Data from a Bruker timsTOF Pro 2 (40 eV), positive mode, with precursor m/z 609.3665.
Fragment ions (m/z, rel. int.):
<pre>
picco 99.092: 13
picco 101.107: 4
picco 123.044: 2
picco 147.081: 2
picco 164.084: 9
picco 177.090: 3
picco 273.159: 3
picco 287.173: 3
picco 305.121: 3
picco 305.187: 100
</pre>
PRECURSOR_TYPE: [2M+H]+
Monoisotopic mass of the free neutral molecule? 304.1787
What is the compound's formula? C17H24N2O3
Functional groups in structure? amide; methoxy; secondary amine; benzene ring; piperazine
Report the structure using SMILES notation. CC=Cc1ccc(OCC(=O)N2CCNCC2C)c(OC)c1
